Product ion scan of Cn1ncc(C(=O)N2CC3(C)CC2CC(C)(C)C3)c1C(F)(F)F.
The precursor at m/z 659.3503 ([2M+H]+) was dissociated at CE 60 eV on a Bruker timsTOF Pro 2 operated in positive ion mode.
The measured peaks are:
81.069:24[C6H9+] 95.086:30[C7H11+] 137.133:61[C10H17+] 194.053:26[C6H7F3N3O+] 330.179:999[C16H23F3N3O+]
